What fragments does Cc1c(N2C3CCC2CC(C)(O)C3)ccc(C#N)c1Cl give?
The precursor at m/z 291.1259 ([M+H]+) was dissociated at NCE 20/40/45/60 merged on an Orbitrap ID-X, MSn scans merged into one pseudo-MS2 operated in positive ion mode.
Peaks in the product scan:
43.0179   239, 51.0230   123, 79.0542   261, 81.0698   173, 91.0542   134, 104.0494   213, 107.0855   149, 122.9996   108, 131.0604   163, 142.0526   151, 167.0372   495, 177.0217   101, 179.0373   373, 193.0529   646, 233.0845   138, 291.1262   1000
